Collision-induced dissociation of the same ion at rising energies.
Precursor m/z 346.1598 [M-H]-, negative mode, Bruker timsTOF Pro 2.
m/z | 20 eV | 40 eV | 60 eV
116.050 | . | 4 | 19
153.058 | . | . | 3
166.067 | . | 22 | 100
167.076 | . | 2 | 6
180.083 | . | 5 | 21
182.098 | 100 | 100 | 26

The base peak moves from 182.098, C13H12N-, at the lowest energy to 166.067, C12H8N-, at the highest.
- What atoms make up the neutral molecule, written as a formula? C18H25N3O2S
- Elucidated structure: C1CN(S(=O)(=O)N(CC)CC)CC=C1c1c(C)[nH]c2ccccc12
- Name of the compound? N,N-diethyl-4-(2-methyl-1H-indol-3-yl)-1,2,3,6-tetrahydropyridine-1-sulfonamide
